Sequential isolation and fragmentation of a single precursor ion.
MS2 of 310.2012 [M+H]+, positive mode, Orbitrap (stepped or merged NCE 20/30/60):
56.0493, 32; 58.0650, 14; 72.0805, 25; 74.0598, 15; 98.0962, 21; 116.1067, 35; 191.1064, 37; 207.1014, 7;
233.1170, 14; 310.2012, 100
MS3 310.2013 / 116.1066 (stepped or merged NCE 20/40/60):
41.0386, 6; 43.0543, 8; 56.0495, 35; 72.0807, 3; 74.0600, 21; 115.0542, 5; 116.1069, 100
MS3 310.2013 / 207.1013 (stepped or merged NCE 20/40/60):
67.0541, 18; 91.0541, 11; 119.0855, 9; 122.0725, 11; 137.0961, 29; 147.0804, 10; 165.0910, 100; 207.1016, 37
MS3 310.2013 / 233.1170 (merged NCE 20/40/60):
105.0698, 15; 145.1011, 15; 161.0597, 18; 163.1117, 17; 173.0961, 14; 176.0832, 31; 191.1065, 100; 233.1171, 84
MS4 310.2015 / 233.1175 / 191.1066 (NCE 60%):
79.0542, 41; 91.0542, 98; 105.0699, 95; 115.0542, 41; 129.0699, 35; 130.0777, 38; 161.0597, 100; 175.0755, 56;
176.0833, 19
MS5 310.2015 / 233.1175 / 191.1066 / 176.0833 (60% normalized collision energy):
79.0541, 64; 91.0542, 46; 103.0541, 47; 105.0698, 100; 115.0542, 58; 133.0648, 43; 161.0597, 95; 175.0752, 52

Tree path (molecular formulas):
C17H28NO4+, minus C11H14O3 gives C6H14NO+
C17H28NO4+, minus C5H13NO gives C12H15O3+
C17H28NO4+, minus C3H11NO gives C14H17O3+, minus C2H2O gives C12H15O2+, minus CH3 gives C11H12O2+
- Elemental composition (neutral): C17H27NO4
- Likely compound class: Phenol esters
- Annotated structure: c1(OCC(O)CNC(C)C)cc(C)c(OC(C)=O)c(C)c1C
- Name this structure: Metipranolol
